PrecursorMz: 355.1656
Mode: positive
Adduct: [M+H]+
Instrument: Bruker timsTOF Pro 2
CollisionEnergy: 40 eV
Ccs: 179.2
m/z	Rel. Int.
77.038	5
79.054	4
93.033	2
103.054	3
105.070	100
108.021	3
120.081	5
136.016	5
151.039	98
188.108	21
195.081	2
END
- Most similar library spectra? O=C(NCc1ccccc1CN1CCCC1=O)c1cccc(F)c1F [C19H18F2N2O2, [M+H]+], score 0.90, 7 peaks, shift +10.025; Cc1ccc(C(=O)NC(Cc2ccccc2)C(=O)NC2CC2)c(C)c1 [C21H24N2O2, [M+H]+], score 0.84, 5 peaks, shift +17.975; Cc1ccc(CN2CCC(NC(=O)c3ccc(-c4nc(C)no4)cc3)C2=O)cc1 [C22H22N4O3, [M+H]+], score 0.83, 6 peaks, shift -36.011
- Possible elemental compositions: C20H22N2O4 (+1.0 ppm), C18H27FN2S2 (-4.6 ppm), C15H28FO6P (-6.9 ppm), C12H24ClF5N4 (-7.5 ppm), C23H24ClF (+9.2 ppm); 67 CHNOPSFCl formulas within 10 ppm
- Predicted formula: C20H22N2O4
- Major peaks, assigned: 188.108 C12H14NO+; 151.039 C8H7O3+; 120.081 C8H10N+; 108.021 C6H4O2+; 105.070 C8H9+; 103.054 C8H7+; 79.054 C6H7+; 77.038 C6H5+
- Anyone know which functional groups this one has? amide; lactam; phenol; methoxy; benzene ring
- Propose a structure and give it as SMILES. COc1cccc(C(=O)NCc2cccc(CN3CCCC3=O)c2)c1O
- Putative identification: 2-hydroxy-3-methoxy-N-({3-[(2-oxopyrrolidin-1-yl)methyl]phenyl}methyl)benzamide
